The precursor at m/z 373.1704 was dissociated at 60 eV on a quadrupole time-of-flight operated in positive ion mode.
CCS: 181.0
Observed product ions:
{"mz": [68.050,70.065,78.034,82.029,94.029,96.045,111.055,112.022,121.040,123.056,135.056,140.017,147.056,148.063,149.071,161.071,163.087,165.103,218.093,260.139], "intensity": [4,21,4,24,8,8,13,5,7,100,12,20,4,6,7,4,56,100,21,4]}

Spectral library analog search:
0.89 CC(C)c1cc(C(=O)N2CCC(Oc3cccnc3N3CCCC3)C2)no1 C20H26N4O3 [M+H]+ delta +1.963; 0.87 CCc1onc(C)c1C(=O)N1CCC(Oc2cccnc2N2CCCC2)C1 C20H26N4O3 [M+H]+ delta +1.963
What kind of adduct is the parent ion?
[M+H]+
Formula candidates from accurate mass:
C19H30ClO3P (+2.7 ppm), C19H24N4O2S (+3.0 ppm), C17H34Cl2O2S (-6.8 ppm), C16H20N8O3 (-7.3 ppm); 83 CHNOPSFCl formulas within 10 ppm
Provide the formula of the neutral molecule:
C19H24N4O2S
Seeing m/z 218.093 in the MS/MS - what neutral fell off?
C8H13NS
Structure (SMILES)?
Cc1cscc1NC(=O)N1CCC(Oc2cccnc2N2CCCC2)C1
